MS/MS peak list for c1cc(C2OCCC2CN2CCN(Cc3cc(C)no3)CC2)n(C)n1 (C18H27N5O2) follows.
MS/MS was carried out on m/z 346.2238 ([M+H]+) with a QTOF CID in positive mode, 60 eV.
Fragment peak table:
high (30-100%): 96.044,98.084,97.076,111.092,70.065 | mid (5-30%): 151.087,83.060,82.065,110.060,68.049,99.091,109.076,137.071,95.061,82.028,80.049,110.096,109.040,94.065 | low (0-5%): 194.126
CCS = 173.6
